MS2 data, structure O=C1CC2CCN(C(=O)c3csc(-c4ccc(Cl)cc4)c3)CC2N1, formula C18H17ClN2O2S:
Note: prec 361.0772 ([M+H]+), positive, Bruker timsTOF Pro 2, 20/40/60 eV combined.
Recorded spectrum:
+++, above 30% of base peak:
220.9832,149.0159
++, 5-30%:
361.0777,192.9879,158.0188
CCS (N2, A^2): 188.1
